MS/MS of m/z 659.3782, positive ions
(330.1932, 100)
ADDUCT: [2M+H]+
NEUTRAL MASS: 329.1852
FORMULA: C17H23N5O2
INSTRUMENT: Bruker timsTOF Pro 2
COLLISION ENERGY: 20 eV
CCS: 246.9
